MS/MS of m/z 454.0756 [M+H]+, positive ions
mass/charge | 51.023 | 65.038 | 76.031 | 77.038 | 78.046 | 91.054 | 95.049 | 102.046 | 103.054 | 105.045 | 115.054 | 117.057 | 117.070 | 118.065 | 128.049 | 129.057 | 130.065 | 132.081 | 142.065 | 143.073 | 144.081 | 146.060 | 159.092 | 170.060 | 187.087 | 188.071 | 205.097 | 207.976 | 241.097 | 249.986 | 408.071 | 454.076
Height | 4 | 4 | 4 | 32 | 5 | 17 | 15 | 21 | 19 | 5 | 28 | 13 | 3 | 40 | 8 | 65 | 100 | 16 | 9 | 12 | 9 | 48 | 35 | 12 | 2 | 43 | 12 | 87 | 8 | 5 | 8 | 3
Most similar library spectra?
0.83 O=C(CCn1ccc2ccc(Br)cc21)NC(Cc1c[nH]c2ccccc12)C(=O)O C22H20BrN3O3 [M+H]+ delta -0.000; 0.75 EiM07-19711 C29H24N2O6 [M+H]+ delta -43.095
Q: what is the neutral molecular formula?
C22H20BrN3O3
Major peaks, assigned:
207.976 C9H7BrN+, 130.065 C9H8N+, 129.057 C9H7N+
Total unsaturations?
14
Can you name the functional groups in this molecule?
carboxylic acid; amide; benzene ring; indole; aryl bromide
Any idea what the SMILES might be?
O=C(CCn1ccc2c(Br)cccc21)NC(Cc1c[nH]c2ccccc12)C(=O)O
Which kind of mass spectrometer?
Orbitrap ID-X, MSn scans merged into one pseudo-MS2
Collision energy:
stepped or merged NCE 20/30/40/60
